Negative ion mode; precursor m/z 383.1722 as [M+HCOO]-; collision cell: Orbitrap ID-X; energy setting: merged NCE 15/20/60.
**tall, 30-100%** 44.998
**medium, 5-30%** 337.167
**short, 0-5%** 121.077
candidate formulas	C11H23F5N4O2 (-0.4 ppm), C19H30OS2 (+0.6 ppm), C19H22N4O2 (-0.8 ppm), C16H31FO2S2 (-2.8 ppm), C13H28Cl2N6 (-3.7 ppm); 19 CHNOPSFCl formulas within 5 ppm
formula	C19H22N4O2
groups	amide, lactam, benzene ring, imidazole
smiles	O=C(NCc1ccc(N2CCCC2=O)cc1)C1CCn2cncc2C1
